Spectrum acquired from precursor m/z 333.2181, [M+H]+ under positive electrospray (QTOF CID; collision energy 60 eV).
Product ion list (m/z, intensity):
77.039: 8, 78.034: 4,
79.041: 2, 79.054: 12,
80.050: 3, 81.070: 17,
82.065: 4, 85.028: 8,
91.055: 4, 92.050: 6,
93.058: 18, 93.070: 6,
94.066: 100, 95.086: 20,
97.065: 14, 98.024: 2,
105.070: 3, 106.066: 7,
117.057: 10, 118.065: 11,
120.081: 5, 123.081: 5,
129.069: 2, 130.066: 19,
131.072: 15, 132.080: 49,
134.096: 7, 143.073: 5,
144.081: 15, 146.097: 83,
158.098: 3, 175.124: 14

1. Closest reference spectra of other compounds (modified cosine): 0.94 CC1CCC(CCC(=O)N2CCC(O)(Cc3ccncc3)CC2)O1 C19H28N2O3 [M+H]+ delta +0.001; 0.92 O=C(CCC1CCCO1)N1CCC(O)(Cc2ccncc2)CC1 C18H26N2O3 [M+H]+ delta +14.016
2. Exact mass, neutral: 332.2100
3. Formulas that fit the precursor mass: C17H33O4P (-2.5 ppm), C19H28N2O3 (+2.5 ppm), C24H28O (-9.6 ppm); 19 CHNOPSFCl formulas within 10 ppm
4. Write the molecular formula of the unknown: C19H28N2O3
5. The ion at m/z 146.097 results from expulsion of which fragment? C9H17NO3
6. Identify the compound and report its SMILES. O=C(CCC1CCCCO1)N1CCC(O)(Cc2ccncc2)CC1
7. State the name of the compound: 1-{4-hydroxy-4-[(pyridin-4-yl)methyl]piperidin-1-yl}-3-(oxan-2-yl)propan-1-one
